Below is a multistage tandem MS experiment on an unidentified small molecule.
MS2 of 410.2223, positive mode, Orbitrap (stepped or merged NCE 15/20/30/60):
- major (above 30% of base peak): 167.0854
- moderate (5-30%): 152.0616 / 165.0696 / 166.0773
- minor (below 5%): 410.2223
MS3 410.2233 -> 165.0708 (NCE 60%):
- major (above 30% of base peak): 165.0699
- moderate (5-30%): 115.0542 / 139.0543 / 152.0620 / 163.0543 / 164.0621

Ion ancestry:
C27H28N3O+ -(C14H19N3O)-> C13H9+
- What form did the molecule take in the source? [M+H]+
- Neutral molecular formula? C27H27N3O
- Structural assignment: O=C(Cc1c[nH]c2ccccc12)N1CCN(C(c2ccccc2)c2ccccc2)CC1
